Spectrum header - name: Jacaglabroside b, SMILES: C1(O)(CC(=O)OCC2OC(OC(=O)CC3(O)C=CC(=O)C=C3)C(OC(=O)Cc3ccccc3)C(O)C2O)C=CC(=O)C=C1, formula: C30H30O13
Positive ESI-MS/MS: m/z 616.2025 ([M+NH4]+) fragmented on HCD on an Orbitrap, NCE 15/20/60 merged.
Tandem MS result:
69.0333 13 C4H5O+
81.0333 9 C5H5O+
85.0282 6 C4H5O2+
91.0540 100 C7H7+
99.0439 7 C5H7O2+
107.0490 10 C7H7O+
109.0283 9 C6H5O2+
123.0439 14 C7H7O2+
127.0388 22 C6H7O3+
133.0283 13 C8H5O2+
145.0496 6 C6H9O4+
151.0389 6 C8H7O3+
187.0605 10 C8H11O5+
263.0918 10 C14H15O5+
277.0712 6 C14H13O6+
281.1026 12 C14H17O6+
305.1027 24 C16H17O6+
395.1134 8 C22H19O7+
413.1240 13 C22H21O8+
431.1345 95 C22H23O9+
